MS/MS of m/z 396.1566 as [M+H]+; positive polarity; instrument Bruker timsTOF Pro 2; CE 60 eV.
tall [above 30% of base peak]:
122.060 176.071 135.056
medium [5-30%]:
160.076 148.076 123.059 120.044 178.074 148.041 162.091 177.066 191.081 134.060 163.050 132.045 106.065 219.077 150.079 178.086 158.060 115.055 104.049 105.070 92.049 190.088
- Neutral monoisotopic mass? 395.1481
- Which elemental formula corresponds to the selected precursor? C21H22N3O5+
- Which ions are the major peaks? 176.071 C10H10NO2+; 135.056 C7H7N2O+; 122.060 C7H8NO+
- Suggest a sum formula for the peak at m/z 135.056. C7H7N2O+
- Fragment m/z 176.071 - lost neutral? C11H12N2O3
- Based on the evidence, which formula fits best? C21H21N3O5
- How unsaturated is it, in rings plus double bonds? 13
- Detected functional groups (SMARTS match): amide; lactam; benzene ring
- Translate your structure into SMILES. CC1Oc2ccc(NC(=O)COc3ccc(N4CCCC4=O)cc3)cc2NC1=O
